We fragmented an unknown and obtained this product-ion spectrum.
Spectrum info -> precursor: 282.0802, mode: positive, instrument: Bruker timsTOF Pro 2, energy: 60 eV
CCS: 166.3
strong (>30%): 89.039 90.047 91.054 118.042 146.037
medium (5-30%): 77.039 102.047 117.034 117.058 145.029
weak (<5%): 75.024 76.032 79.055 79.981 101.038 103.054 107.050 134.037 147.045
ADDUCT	[M+H]+
FORMULA	C13H15NO4S
GROUPS	sulfonamide; benzene ring
SMILES	CC(C)(C)NS(=O)(=O)c1ccc2oc(=O)ccc2c1
